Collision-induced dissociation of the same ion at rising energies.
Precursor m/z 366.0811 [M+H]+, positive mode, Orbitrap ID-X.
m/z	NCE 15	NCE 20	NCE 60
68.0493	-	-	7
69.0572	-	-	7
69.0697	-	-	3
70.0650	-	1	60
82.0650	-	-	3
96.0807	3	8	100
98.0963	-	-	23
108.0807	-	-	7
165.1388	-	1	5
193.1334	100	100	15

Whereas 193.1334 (C11H17N2O+) is the most intense fragment under gentle conditions, 96.0807 (C6H10N+) prevails under harsh ones.
Fragments	193.1334 C11H17N2O+, 98.0963 C6H12N+, 96.0807 C6H10N+, 70.0650 C4H8N+
Formula	C16H20BrN3O2
Smiles	O=C1C(N2CCC(Oc3ccncc3Br)C2)CCN1C1CC1
